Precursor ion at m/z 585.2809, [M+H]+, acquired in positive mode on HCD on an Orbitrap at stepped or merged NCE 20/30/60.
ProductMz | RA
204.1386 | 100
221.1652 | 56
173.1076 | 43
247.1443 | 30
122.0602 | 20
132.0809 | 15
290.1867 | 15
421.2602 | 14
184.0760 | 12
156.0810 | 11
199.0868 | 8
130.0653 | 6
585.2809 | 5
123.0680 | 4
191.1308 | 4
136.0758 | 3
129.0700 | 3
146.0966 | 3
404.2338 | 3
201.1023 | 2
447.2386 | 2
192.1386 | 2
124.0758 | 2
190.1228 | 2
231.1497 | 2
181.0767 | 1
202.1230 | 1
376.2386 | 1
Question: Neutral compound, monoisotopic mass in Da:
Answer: 584.2747
Question: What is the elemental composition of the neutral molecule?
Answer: C32H36N6O5
Question: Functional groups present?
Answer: amide, methoxy, nitro, urea, benzene ring, pyridine, indole
Question: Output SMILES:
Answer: COc1ccc(C2(CNC(=O)C(C)(Cc3c[nH]c4ccccc34)NC(=O)Nc3ccc([N+](=O)[O-])cc3)CCCCC2)nc1
